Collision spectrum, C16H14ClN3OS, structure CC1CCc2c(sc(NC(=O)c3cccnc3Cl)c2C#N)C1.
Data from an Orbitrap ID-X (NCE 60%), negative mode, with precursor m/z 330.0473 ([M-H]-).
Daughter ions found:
41.9980:4 111.9953:100 174.0247:4 174.9963:4 189.0482:27 190.0560:11 220.0503:2 252.0227:6 287.9991:4 330.0463:7
